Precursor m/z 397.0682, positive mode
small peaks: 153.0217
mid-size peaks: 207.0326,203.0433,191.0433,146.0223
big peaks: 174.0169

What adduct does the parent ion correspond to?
[M+H]+
Neutral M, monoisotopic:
396.0601
Candidate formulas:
C17H12ClF3N4O2 (+2.1 ppm), C19H18ClFO4S (+2.7 ppm), C14H18ClF5O3S (+6.0 ppm), C13H17FN2O9S (-7.5 ppm); 230 CHNOPSFCl formulas within 10 ppm
Suggest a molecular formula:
C17H12ClF3N4O2
What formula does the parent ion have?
C17H13ClF3N4O2+
Annotated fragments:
174.0169 C7H3F3NO+; 146.0223 C6H3F3N+
Connectivity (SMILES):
O=C(NCCc1nc(-c2ccc(Cl)cc2)no1)c1cncc(C(F)(F)F)c1
Instrument:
Bruker timsTOF Pro 2
Collision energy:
40 eV
Collision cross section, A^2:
191.4
